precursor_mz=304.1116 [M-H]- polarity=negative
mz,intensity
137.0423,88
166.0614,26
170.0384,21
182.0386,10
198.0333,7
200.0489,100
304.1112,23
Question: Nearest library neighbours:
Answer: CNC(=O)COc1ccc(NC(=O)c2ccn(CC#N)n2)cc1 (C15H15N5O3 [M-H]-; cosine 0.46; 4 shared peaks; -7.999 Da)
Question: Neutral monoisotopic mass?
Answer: 305.1198
Question: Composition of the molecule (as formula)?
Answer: C15H19N3O2S
Question: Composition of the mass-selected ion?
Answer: C15H18N3O2S-
Question: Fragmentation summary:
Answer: 200.0489 C7H10N3O2S-, 182.0386 C7H8N3OS-, 170.0384 C6H8N3OS-, 166.0614 C7H8N3O2-, 137.0423 C8H9S-
Question: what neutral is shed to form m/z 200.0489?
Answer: C8H8
Question: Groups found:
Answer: amide; alcohol; thioether; benzene ring; imidazole
Question: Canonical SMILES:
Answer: CNC(=O)Cn1c(CO)cnc1SCc1ccccc1C
Question: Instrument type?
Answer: Orbitrap ID-X
Question: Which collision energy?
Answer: NCE 15%
